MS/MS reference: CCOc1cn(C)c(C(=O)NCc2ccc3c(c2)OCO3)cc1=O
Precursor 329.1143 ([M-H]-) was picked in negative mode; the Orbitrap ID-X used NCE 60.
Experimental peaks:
strong (>30%): 94.0298 [C5H4NO-] 96.0455 [C5H6NO-] 109.0170 122.0249 [C6H4NO2-] 123.0327 [C6H5NO2-] 124.0405 [C6H6NO2-]
medium (5-30%): 43.0187 [C2H3O-] 78.0347 [C5H4N-] 81.0221 106.0300 [C6H4NO-] 108.0456 [C6H6NO-] 152.0719 [C8H10NO2-]
